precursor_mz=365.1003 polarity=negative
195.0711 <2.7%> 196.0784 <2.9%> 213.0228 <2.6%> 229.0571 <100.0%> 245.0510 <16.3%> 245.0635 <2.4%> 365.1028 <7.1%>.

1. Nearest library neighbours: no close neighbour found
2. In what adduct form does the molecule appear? [M-H]-
3. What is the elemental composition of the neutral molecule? C17H22N2O3S2
4. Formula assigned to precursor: C17H21N2O3S2-
5. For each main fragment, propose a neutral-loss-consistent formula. 229.0571 C13H11NOS-
6. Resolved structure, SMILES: CCN(CC)S(=O)(=O)c1ccc(SCc2cccc(OC)c2)nc1
7. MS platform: Bruker timsTOF Pro 2
8. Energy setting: 40 eV
9. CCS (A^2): 183.9
